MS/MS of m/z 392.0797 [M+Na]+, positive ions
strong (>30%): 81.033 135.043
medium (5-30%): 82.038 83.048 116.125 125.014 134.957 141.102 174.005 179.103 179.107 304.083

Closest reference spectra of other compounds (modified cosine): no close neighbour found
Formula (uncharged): C17H15N5O3S
Structure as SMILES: COc1ccc(-c2nc(CSc3nncn3Cc3ccco3)no2)cc1
Instrument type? Bruker timsTOF Pro 2
Which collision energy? 40 eV
CCS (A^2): 197.3
